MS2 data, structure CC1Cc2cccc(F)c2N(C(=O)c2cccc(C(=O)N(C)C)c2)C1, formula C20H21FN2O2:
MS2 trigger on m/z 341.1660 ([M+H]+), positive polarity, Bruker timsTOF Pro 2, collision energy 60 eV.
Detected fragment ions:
* [72.045,36] C3H6NO+
* [75.024,76]
* [77.039,33]
* [91.055,59]
* [103.019,100]
* [105.034,38]
* [120.082,74]
* [133.029,73] C8H5O2+
* [148.076,88]
* [150.036,35] C8H5FNO+
* [176.071,45] C10H10NO2+
* [198.072,22] C13H9FN+
